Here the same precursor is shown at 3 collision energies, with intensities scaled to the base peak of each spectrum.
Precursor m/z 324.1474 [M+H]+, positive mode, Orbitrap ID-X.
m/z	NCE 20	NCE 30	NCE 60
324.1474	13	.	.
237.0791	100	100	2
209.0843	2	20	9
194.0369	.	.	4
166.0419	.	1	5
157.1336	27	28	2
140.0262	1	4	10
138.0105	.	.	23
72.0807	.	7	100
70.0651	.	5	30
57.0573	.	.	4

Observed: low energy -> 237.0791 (C12H14ClN2O+) base peak; high energy -> 72.0807 (C4H10N+) base peak.
FRAGMENTS: 237.0791 C12H14ClN2O+; 209.0843 C11H14ClN2+; 157.1336 C8H17N2O+; 138.0105 C7H5ClN+; 72.0807 C4H10N+; 70.0651 C4H8N+
FORMULA: C16H22ClN3O2
SMILES: CC(C)NC(=O)CN(C)C1CCN(c2ccccc2Cl)C1=O
